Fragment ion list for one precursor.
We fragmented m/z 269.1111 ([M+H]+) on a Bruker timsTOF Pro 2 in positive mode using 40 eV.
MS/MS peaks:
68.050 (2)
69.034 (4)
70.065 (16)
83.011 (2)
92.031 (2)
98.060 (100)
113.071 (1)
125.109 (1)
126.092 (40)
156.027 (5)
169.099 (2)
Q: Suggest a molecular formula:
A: C10H15F3N2O3
Q: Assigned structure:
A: C(CCN1CCCC1=O)NC(=O)OCC(F)(F)F
Q: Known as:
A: 2,2,2-trifluoroethyl N-[3-(2-oxopyrrolidin-1-yl)propyl]carbamate
